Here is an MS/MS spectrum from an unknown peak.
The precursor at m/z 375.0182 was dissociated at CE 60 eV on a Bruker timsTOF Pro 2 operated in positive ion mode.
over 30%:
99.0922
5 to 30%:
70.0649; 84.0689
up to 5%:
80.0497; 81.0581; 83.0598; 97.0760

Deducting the [M+H]+ adduct from the precursor gives 375.0182 - 1.0073 = 374.0109 Da.
The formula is C14H16BrFN2O2S (+2.5 ppm, RDBE 7).
Which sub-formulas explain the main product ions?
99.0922 C5H11N2+, loss of C9H6BrFO2S
84.0689 C4H8N2+, loss of C10H9BrFO2S
70.0649 C4H8N+, loss of C10H9BrFNO2S
Each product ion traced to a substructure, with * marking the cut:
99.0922 *CN1CCN(*)CC1
84.0689 *N1CCN(*)CC1
The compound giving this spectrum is 1-(2-bromo-4-fluorobenzenesulfonyl)-4-(but-3-yn-1-yl)piperazine, C14H16BrFN2O2S, SMILES S(=O)(=O)(c1ccc(F)cc1Br)N1CCN(CCC#C)CC1.
